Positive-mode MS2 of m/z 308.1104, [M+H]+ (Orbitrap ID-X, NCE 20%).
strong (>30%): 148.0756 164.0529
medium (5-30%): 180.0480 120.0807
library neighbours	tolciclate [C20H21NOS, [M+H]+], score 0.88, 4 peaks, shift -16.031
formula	C19H17NOS
fragments	180.0480 C9H10NOS+; 164.0529 C9H10NS+; 120.0807 C8H10N+
groups	aniline nitrogen, benzene ring
smiles	O(C(=S)N(C)c1cccc(C)c1)c1ccc2ccccc2c1
name	tolnaftate
